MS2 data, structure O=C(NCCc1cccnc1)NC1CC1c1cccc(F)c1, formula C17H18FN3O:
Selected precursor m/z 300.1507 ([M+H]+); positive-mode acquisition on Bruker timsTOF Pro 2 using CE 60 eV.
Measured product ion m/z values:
77.0393,128 78.0346,184 79.0549,47 80.0502,30 83.0299,101 89.0394,30 92.0501,75 93.0579,999 106.0657,762[C7H8N+] 109.0452,790[C7H6F+] 115.0547,434[C9H7+] 133.0454,236[C9H6F+] 135.0609,105[C9H8F+] 136.0575,60[C8H7FN+] 137.0637,40[C8H8FN+] 149.0716,131[C8H9N2O+]
Ion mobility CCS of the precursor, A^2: 170.4
